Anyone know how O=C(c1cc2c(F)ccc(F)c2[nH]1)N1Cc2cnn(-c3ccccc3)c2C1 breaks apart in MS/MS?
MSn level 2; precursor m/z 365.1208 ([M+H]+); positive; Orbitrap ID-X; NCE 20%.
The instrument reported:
m/z 145.0394  490 | 157.0757  615 | 186.1022  341 | 247.0646  211 | 287.1116  399 | 365.1183  1000
